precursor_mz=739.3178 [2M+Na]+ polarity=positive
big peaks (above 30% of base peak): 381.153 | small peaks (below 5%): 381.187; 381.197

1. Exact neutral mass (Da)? 358.1641
2. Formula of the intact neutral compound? C18H22N4O4
3. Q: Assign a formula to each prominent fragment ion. 381.153 C18H22N4NaO4+
4. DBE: 10
5. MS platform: Bruker timsTOF Pro 2
6. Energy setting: 20 eV
7. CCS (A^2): 263.9
